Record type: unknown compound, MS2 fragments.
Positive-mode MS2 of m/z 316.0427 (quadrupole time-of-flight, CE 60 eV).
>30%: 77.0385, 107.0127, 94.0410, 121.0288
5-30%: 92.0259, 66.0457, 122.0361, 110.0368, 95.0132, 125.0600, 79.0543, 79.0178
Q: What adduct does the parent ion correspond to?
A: [M+H]+
Q: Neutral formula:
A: C11H13N3O4S2
Q: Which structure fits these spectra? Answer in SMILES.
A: COc1ccc(S(=O)(=O)Nc2nnc(C)s2)cc1OC
